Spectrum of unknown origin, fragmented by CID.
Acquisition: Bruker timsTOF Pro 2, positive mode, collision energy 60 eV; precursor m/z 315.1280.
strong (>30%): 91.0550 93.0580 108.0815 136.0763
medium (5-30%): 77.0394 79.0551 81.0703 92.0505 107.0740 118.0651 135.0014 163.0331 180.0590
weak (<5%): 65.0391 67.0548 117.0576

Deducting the [M+H]+ adduct from the precursor gives 315.1280 - 1.0073 = 314.1207 Da.
Elemental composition C16H18N4OS (+1.9 ppm, RDBE 10), picked from 46 formulas within 10 ppm.
Top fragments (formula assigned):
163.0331 C8H7N2S+, loss of C8H12N2O
136.0763 C8H10NO+, loss of C8H9N3S
135.0014 C6H3N2S+, loss of C10H16N2O
108.0815 C7H10N+, loss of C9H9N3OS
93.0580 C6H7N+, loss of C10H12N3OS
Suggested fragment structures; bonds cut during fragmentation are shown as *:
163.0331 *c1nc(CC)nc2sccc12
136.0763 *Cc1[nH]cc(C)c(=O)c1C
135.0014 *c1nc(*)c2ccsc2n1
It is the C16H18N4OS compound drawn as CCc1nc(NCc2[nH]cc(C)c(=O)c2C)c2ccsc2n1.
